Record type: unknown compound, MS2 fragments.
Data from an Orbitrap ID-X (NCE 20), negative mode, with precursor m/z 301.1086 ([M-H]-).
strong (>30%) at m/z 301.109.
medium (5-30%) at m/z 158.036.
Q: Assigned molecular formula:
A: C18H14N4O
Q: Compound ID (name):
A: MKI-1
Q: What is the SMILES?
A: O=C(Nc1nc2ccccc2[nH]1)c1cccc(-n2cccc2)c1
